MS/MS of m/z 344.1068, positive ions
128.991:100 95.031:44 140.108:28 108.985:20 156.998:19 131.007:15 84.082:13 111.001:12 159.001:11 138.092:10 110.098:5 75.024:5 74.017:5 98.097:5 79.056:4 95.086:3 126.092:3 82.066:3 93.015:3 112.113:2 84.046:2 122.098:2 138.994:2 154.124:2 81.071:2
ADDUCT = [M+H]+
CANDIDATE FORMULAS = C11H23Cl2N5OS (-1.5 ppm), C16H19ClFNO4 (+2.5 ppm), C10H11F6N7 (+4.4 ppm), C14H18ClF4NO2 (+9.6 ppm); 77 CHNOPSFCl formulas within 10 ppm
FORMULA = C16H19ClFNO4
FRAGMENTS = 140.108 C8H14NO+; 128.991 C6H3ClF+; 95.031 C6H4F+
RDBE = 7
NAME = 3-{1-[2-(2-chloro-4-fluorophenoxy)acetyl]piperidin-2-yl}propanoic acid
SMILES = O=C(O)CCC1CCCCN1C(=O)COc1ccc(F)cc1Cl
INSTRUMENT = Bruker timsTOF Pro 2
COLLISION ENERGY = 60 eV
CCS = 174.6
